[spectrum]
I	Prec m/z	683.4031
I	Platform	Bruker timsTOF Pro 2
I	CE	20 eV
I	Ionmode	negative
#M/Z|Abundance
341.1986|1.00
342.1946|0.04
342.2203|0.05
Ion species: [2M-H]-. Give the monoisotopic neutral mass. 342.2056. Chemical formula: C19H26N4O2. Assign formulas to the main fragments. 341.1986 C19H25N4O2-.
